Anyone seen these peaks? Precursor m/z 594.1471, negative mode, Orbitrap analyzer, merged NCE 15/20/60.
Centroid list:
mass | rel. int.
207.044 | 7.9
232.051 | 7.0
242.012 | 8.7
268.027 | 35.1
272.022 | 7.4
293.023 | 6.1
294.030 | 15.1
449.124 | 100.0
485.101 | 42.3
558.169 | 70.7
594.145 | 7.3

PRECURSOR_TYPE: [M+Cl]-. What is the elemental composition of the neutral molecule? C30H27ClFN5O3. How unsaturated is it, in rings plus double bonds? 19. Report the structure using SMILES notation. c1(Cl)cc(Nc2ncnc3ccc(C(C#CC)=NOCC4COCCN4)cc23)ccc1OCc1cccc(F)c1. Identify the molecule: Epertinib.
